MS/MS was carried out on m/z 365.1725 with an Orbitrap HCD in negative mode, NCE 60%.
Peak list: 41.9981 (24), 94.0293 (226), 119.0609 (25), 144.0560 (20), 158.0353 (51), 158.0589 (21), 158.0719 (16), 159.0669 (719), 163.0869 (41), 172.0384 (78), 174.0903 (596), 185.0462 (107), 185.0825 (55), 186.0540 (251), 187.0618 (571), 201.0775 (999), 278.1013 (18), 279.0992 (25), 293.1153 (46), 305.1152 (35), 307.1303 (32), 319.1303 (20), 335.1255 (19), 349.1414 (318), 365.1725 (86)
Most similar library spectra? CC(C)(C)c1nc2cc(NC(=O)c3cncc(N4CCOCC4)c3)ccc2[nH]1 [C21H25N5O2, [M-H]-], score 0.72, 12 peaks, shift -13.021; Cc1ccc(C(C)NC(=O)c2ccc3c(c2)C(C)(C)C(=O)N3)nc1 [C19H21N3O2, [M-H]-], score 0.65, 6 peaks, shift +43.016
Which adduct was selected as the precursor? [M-H]-
Which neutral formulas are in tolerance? C19H22N6O2 (-1.8 ppm), C16H31O7P (-2.6 ppm), C16H28F6S (-5.0 ppm); 33 CHNOPSFCl formulas within 5 ppm
What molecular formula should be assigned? C19H22N6O2
2D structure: CN(C)c1nc2ccc(NC(=O)c3cncc(N4CCOCC4)c3)cc2[nH]1
